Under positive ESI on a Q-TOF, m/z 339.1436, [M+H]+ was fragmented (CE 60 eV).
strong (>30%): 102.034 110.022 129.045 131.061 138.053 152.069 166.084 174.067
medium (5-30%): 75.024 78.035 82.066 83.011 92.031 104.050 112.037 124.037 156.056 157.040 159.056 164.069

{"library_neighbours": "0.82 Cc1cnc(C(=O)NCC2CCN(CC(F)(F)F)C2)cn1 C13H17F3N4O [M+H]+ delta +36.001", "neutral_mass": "338.1354", "candidate_formulas": "C12H23ClN4O5 (+1.9 ppm), C16H17F3N4O (+2.6 ppm), C10H19FN6O6 (+3.9 ppm), C9H22F3N4O4P (+9.6 ppm), C18H20F2O4 (+9.9 ppm); 56 CHNOPSFCl formulas within 10 ppm", "formula": "C16H17F3N4O", "fragments": "166.084 C7H11F3N+; 129.045 C8H5N2+; 110.022 C3H3F3N+", "groups": "amide; tertiary amine; pyridine; piperidine; trifluoromethyl", "smiles": "O=C(NC1CCCN(CC(F)(F)F)C1)c1ccnc2ccncc12"}
